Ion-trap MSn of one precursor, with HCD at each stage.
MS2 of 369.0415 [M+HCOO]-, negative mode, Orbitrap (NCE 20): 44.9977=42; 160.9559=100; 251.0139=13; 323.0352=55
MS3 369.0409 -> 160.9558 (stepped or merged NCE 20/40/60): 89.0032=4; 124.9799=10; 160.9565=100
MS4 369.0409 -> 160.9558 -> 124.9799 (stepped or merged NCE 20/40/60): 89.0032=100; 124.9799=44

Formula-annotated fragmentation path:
C16H15Cl2N2O4- -(C10H12N2O3)-> C6H3Cl2O- -(ClH)-> C6H2ClO-
formula	C15H14Cl2N2O2
smiles	CC(Oc1ccc(Cl)cc1Cl)C(=O)NCc1ccncc1
